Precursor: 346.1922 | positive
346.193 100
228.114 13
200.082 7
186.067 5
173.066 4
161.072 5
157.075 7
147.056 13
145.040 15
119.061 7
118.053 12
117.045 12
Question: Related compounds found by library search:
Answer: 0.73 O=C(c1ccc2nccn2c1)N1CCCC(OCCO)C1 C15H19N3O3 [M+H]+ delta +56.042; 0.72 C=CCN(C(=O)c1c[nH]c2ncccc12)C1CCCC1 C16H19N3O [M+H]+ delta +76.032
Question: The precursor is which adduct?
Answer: [M+H]+
Question: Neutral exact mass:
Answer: 345.1841
Question: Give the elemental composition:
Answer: C22H23N3O
Question: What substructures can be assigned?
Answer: amide; benzene ring; pyridine
Question: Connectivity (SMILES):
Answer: Cc1ccccc1C1CC(N(C(=O)c2cnc3cc[nH]c3c2)C2CC2)C1
Question: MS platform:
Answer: Bruker timsTOF Pro 2
Question: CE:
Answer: stepped 20/40/60 eV
Question: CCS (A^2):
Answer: 189.9
